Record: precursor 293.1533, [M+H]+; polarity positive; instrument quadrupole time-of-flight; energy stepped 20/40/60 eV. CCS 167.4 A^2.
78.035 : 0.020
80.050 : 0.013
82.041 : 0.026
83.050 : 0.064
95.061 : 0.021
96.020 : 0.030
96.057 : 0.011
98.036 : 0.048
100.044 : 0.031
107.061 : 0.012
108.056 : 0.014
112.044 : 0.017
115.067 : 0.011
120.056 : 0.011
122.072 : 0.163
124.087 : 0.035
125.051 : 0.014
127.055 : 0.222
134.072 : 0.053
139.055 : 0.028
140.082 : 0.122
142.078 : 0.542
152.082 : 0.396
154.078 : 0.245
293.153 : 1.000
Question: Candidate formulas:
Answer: C13H20N6S (-3.4 ppm), C13H17FN6O (+4.2 ppm), C13H25FN2S2 (+5.8 ppm), C12H25ClN4S (-9.7 ppm); 24 CHNOPSFCl formulas within 10 ppm
Question: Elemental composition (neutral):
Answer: C13H17FN6O
Question: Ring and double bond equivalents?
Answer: 8
Question: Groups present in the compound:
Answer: pyrimidine; aryl fluoride
Question: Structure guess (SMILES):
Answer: CCc1ncnc(NCC2CCOC2c2ncn[nH]2)c1F
